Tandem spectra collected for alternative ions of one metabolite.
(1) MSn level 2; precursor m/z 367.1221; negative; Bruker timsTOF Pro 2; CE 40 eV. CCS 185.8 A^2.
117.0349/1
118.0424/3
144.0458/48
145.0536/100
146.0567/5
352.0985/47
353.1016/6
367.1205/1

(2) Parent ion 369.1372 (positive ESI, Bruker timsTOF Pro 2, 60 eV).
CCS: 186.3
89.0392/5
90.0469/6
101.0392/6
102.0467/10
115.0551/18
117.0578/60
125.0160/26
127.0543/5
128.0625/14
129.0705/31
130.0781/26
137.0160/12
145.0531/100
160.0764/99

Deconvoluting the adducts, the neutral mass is 368.1294 from 367.1221 as [M-H]-; 368.1299 from 369.1372 as [M+H]+.
So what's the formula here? C21H21ClN2O2
Which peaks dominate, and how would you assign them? from the [M-H]- precursor, 352.0985 C20H17ClN2O2-; 144.0458 C9H6NO-
Molecular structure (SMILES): COc1ccc2[nH]cc(CC(=O)NCC3(c4cccc(Cl)c4)CC3)c2c1
Molecule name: N-{[1-(3-chlorophenyl)cyclopropyl]methyl}-2-(5-methoxy-1H-indol-3-yl)acetamide
